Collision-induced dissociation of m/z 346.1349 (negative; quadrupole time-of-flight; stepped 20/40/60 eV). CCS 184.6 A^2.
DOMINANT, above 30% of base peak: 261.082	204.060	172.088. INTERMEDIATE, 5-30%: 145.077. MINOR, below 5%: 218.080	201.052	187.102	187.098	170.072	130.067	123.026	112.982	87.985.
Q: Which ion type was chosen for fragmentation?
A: [M-H]-
Q: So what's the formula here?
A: C16H21N5O2S
Q: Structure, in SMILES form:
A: CCCNC(=O)NC(=O)CSc1nncn1-c1ccc(C)cc1C
